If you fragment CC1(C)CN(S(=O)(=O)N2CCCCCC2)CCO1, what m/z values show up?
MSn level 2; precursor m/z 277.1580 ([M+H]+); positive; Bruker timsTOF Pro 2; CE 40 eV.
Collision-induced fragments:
m/z, RA, label
84.081, 100, C5H10N+
98.097, 72, C6H12N+
100.112, 15, C6H14N+
114.092, 14, C6H12NO+
115.100, 14, C6H13NO+
162.059, 14, C6H12NO2S+
140.144, 12, 
70.066, 10, C4H8N+
96.081, 10, C6H10N+
94.066, 10, C6H8N+
126.128, 9, 
81.070, 3, C6H9+
